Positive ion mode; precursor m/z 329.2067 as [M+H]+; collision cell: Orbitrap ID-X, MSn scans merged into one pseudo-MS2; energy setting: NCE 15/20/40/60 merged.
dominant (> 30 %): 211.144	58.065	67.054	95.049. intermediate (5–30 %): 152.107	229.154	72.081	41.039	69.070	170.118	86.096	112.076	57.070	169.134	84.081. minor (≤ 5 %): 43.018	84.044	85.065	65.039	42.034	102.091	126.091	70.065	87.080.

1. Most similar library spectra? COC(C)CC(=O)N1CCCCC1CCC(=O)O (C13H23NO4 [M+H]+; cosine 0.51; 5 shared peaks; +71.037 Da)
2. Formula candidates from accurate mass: C16H28N2O5 (-1.2 ppm), C11H29ClN6O3 (+1.4 ppm), C10H29N6O4P (+1.9 ppm), C9H25FN8O4 (+3.5 ppm), C15H31F2O3P (+4.7 ppm); 14 CHNOPSFCl formulas within 5 ppm
3. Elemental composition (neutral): C16H28N2O5
4. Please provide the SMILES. C(CCC)(NC(=O)OC(C)(C)C)C(OC(C)=O)C(=O)NC1CC1
